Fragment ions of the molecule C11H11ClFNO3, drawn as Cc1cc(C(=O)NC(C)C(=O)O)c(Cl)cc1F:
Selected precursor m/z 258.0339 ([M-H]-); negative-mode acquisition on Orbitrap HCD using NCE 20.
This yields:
major: [258.033]
moderate: [114.019 / 143.006 / 178.067]
minor: [163.043 / 214.045]
